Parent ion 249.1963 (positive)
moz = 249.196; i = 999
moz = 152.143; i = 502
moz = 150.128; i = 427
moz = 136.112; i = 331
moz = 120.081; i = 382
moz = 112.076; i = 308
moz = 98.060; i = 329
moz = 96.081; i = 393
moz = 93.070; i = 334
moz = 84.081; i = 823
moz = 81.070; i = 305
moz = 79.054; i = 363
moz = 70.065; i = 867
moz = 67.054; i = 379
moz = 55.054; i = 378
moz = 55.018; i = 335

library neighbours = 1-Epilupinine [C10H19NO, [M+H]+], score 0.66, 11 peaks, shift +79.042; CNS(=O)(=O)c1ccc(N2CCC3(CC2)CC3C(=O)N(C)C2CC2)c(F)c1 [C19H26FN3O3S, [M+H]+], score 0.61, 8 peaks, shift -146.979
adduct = [M+H]+
formula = C15H24N2O
precursor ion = C15H25N2O+
groups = lactam, tertiary amine, piperidine
name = Sophoridine
smiles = O=C1CCCC2C3CCCN4CCCC(CN12)C34
reported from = Sophora flavescens, Sophora alopecuroides, Sophora tonkinensis, Sophora pachycarpa and 14 more
instrument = Orbitrap ID-X
collision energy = 75% (normalized)
